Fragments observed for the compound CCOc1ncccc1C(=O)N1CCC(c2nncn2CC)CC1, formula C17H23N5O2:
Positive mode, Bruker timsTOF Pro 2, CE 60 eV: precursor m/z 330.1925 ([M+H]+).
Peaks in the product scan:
[122.0239, 100%] <C6H4NO2+>
[94.0290, 77%] <C5H4NO+>
[181.1451, 19%] <C9H17N4+>
[82.0652, 11%] <C5H8N+>
[136.0873, 11%] <C7H10N3+>
[124.0401, 9%] <C6H6NO2+>
[78.0339, 9%] <C5H4N+>
[80.0496, 8%] <C5H6N+>
[150.0555, 8%] <C8H8NO2+>
[164.1182, 8%] <C9H14N3+>
[66.0338, 8%] <C4H4N+>
[98.0717, 8%] <C4H8N3+>
[153.1132, 6%] <C7H13N4+>
[151.0984, 6%] <C7H11N4+>
[106.0291, 5%] <C6H4NO+>
[179.1283, 4%] <C9H15N4+>
CCS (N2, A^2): 174.8
